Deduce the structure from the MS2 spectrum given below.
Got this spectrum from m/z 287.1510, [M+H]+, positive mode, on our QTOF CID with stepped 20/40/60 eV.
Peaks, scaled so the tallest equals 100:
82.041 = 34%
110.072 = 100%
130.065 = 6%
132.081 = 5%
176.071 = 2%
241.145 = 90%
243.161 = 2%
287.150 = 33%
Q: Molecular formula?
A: C15H18N4O2
Q: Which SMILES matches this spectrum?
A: CCn1cc(CN2CCc3ccccc3C2C(=O)O)nn1
